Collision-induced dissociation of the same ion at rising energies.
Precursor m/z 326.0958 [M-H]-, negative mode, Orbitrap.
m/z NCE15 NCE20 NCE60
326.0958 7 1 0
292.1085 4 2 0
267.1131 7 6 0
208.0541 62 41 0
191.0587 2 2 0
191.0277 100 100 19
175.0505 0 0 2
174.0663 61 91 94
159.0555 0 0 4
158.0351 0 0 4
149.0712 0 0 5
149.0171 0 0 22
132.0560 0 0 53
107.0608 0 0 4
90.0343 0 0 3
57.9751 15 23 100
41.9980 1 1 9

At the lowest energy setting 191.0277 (C9H7N2OS-) is the base peak; at the highest, 57.9751 (CNS-) is.
Major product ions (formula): 208.0541 C9H10N3OS-, 191.0277 C9H7N2OS-, 149.0171 C7H5N2S-, 57.9751 CNS-
Write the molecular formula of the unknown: C17H17N3O2S
Can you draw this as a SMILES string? CC(=O)Nc1cccc(NC(=S)NC(=O)Cc2ccccc2)c1
